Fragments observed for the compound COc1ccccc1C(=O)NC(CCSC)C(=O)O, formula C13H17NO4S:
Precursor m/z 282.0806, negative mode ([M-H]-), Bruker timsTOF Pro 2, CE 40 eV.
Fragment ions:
major (30-100%) | 77.040 93.034 131.039 144.045 162.055
moderate (5-30%) | 102.033 105.034 126.016 131.036 133.030 158.059 174.055 176.069 190.086 202.051
minor (0-5%) | 107.048 234.074 238.093
